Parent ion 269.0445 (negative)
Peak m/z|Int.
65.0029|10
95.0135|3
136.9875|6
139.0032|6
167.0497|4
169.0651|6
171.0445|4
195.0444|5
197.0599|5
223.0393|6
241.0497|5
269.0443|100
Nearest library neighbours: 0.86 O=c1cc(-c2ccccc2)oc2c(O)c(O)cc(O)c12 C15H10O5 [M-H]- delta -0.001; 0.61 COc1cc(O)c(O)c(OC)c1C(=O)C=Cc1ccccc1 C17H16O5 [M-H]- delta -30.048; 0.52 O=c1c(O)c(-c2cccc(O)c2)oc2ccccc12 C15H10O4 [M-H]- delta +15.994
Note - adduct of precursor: [M-H]-
neutral_monoisotopic_mass: 270.0528
Molecular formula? C15H10O5
Label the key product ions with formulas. 241.0497 C14H9O4-, 223.0393 C14H7O3-
Structural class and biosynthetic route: Shikimates and Phenylpropanoids > Flavonoids
Name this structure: baicalein
Inferred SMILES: c1cccc(-c2cc(=O)c3c(O)c(O)c(O)cc3o2)c1
Instrument: Orbitrap ID-X
Which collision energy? NCE 20/45/60 merged
